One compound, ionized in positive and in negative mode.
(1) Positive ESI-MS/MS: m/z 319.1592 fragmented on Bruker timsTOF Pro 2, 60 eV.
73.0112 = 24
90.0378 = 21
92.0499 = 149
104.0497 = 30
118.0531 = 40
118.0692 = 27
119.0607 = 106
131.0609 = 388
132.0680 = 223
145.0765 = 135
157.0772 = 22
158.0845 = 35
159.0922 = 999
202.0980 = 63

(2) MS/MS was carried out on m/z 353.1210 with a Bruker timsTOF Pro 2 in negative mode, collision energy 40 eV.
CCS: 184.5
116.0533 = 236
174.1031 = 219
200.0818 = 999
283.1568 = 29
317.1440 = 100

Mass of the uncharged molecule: 318.1519 from 319.1592 as [M+H]+; 318.1516 from 353.1210 as [M+Cl]-.
{"formula": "C16H22N4OS", "fragments": "from the [M+Cl]- precursor, 317.1440 C16H21N4OS-; 200.0818 C11H10N3O-; 174.1031 C10H12N3-; 116.0533 C5H10NS-", "smiles": "O=C(NCCCc1nc2ccccc2[nH]1)N1CCCSCC1"}
